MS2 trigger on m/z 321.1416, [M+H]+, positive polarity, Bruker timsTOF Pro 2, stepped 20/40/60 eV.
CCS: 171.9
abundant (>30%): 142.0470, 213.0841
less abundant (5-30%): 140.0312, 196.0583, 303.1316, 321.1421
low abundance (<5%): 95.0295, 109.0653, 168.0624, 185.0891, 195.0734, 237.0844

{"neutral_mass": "320.1336", "candidate_formulas": "C12H21F5N2S (-0.7 ppm), C17H18F2N2O2 (+2.2 ppm), C10H23F2N2O5P (+9.6 ppm); 46 CHNOPSFCl formulas within 10 ppm", "formula": "C17H18F2N2O2", "smiles": "O=C(CC1C=CCC1)NC1CCN(c2c(F)cccc2F)C1=O"}
